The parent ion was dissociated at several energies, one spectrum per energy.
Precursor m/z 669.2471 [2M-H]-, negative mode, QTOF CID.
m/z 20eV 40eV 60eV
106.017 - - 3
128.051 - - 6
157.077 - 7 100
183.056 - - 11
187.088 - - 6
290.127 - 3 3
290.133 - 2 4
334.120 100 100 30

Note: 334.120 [C19H16N3O3-] is the top peak at low CE, replaced by 157.077 [C10H9N2-] once the energy is high.
FRAGMENTS	334.120 C19H16N3O3-; 183.056 C11H7N2O-; 157.077 C10H9N2-
FORMULA	C19H17N3O3
SMILES	O=C(Cc1cnn(-c2ccccc2)c1)NCc1cccc(C(=O)O)c1
NAME	3-{[2-(1-phenyl-1H-pyrazol-4-yl)acetamido]methyl}benzoic acid
